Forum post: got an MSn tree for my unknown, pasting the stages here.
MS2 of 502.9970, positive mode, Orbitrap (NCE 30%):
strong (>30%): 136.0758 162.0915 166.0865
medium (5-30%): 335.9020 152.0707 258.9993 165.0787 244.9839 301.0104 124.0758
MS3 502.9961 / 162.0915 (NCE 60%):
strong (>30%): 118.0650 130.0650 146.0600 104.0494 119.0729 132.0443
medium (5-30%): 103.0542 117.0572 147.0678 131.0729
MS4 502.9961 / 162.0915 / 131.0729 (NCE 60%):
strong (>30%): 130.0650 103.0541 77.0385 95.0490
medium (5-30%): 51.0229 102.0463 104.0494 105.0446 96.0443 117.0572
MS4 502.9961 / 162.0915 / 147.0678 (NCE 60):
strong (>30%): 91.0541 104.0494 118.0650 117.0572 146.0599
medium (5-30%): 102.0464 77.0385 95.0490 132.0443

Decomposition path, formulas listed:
C22H21Br2N2O2+, minus C12H9Br2NO gives C10H12NO+, minus CH3O gives C9H9N+
C22H21Br2N2O2+, minus C12H9Br2NO gives C10H12NO+, minus CH3 gives C9H9NO+
Ion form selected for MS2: [M+H]+
Give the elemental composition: C22H20Br2N2O2
Give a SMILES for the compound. COc1cccc(NCC(O)Cn2c3ccc(Br)cc3c3cc(Br)ccc32)c1
So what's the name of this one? P7C3-OMe
